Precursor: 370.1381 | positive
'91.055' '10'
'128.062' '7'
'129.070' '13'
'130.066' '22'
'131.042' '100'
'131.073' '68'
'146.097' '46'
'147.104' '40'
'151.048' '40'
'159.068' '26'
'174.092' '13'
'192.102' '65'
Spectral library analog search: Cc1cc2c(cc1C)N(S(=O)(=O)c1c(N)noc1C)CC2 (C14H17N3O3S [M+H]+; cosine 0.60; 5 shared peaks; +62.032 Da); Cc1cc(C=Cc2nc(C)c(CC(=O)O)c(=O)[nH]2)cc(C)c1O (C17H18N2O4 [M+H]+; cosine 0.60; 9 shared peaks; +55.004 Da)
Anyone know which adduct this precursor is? [M+H]+
Possible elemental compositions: C17H18F3N3O3 (+2.2 ppm), C15H20F5N3S (+2.7 ppm), C13H24ClF4NO4 (-5.9 ppm), C16H26Cl2FNO3 (+9.3 ppm); 93 CHNOPSFCl formulas within 10 ppm
Write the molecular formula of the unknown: C17H18F3N3O3
Fragment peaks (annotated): 192.102 C11H14NO2+; 174.092 C11H12NO+; 159.068 C10H9NO+; 151.048 C5H6F3N2+; 147.104 C10H13N+; 146.097 C10H12N+; 131.073 C9H9N+; 131.042 C5H5F2N2+
Propose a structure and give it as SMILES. Cc1cn(C(C)(C)C(=O)Nc2cccc(CC(=O)O)c2)nc1C(F)(F)F
Instrument: Bruker timsTOF Pro 2
Which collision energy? 60 eV
Collision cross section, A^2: 188.4
